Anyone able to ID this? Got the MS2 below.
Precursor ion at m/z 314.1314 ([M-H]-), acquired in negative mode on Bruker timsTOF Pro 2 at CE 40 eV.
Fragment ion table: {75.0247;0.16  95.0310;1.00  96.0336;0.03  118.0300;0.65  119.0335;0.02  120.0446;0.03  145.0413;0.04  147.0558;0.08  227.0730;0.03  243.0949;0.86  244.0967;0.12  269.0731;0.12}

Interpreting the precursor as [M-H]- gives M = 314.1314 + 1.0073, i.e. 315.1387 Da.
Formula: C17H18FN3O2, +1.2 ppm, RDBE 10 (one of 34 candidates at 10 ppm).
Peak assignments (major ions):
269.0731 C15H10FN2O2-, loss of dimethylamine or ethylamine (C2H7N)
243.0949 C14H12FN2O-, loss of C3H5NO
147.0558 C8H7N2O-, loss of C9H10FNO
118.0300 C7H4NO-, loss of C10H13FN2O
95.0310 C6H4F-, loss of C11H13N3O2
Substructures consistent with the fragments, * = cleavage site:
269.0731 *C(=O)NCc1cccc(NC(=O)c2cccc(F)c2)c1
243.0949 *NCc1cccc(NC(=O)c2cccc(F)c2)c1
95.0310 *c1cccc(F)c1
Our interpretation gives N-(3-{[(ethylcarbamoyl)amino]methyl}phenyl)-3-fluorobenzamide (C17H18FN3O2): CCNC(=O)NCc1cccc(NC(=O)c2cccc(F)c2)c1
